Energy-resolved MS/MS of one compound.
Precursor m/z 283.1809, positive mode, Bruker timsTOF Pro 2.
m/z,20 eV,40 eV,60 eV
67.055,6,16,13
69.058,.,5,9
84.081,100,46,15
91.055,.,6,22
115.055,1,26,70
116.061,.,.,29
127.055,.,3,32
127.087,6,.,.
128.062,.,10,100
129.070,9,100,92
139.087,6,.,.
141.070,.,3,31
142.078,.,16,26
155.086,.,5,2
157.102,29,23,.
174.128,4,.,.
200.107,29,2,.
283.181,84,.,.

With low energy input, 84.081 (C5H10N+) is the prominent product ion; with high energy input, 128.062 (C10H8+) is.
adduct	[M+H-H2O]+
fragments	200.107 C13H14NO+, 157.102 C12H13+, 142.078 C11H10+, 141.070 C11H9+, 129.070 C10H9+, 128.062 C10H8+, 127.055 C10H7+, 115.055 C9H7+
formula	C18H24N2O2
smiles	O=C(NCC(O)C1CC1)NCC1CC12CCc1ccccc12
name	1-(2-cyclopropyl-2-hydroxyethyl)-3-({2',3'-dihydrospiro[cyclopropane-1,1'-inden]-3-yl}methyl)urea
